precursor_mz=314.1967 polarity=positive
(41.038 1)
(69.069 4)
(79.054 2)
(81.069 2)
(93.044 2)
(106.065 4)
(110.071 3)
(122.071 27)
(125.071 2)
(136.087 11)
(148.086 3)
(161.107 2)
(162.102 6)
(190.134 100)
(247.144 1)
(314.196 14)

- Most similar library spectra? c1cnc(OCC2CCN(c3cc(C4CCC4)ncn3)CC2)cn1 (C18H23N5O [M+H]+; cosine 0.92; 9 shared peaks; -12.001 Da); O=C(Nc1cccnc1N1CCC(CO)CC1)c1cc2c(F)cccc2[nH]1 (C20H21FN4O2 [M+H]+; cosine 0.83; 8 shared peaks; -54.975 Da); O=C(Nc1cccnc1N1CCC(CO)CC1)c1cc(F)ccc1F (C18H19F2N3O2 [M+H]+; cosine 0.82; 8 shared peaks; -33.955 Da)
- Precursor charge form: [M+H]+
- Which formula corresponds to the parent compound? C17H23N5O
- Any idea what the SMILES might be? Cc1cc(N2CCC(COc3ncnc(C)c3C)CC2)ncn1
- Which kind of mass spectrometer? Orbitrap ID-X
- Collision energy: merged NCE 20/30/60
